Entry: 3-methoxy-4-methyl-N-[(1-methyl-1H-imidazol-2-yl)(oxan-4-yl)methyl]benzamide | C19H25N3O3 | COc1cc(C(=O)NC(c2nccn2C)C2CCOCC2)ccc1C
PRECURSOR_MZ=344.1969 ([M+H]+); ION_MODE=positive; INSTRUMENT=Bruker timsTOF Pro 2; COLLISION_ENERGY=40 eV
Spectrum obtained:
179.1188/43 C10H15N2O+
161.1081/27 C10H13N2+
151.1240/7 C9H15N2+
149.1080/100 C9H13N2+
149.0609/38 C9H9O2+
148.0997/4 C9H12N2+
147.0923/9 C9H11N2+
134.0842/4 C8H10N2+
121.0669/7 C8H9O+
96.0683/9 C5H8N2+
95.0610/9 C5H7N2+
91.0548/5 C7H7+
Ion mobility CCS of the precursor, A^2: 189.8
